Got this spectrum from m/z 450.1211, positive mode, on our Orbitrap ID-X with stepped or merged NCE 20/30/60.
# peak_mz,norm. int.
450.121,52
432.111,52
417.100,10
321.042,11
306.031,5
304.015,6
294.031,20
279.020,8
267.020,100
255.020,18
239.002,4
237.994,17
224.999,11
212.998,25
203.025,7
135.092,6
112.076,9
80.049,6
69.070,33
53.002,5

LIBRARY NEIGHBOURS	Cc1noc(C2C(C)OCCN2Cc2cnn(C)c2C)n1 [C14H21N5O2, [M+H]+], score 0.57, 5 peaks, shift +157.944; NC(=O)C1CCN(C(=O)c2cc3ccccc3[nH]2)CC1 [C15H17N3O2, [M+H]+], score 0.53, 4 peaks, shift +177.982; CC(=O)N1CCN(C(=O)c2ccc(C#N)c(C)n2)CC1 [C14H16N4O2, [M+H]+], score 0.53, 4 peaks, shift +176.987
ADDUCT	[M+H]+
NEUTRAL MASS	449.1134
FORMULA	C19H21Cl2N7O2
NEUTRAL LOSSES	H2O (water) to 432.111
GROUPS	amide, aniline nitrogen, benzene ring, pyrazole, pyrimidine, aryl chloride
SMILES	O=C(CCCCCn1cc(Nc2ncc(Cl)c(Nc3ccc(Cl)cc3)n2)cn1)NO
NAME	JAK/HDAC-IN-1
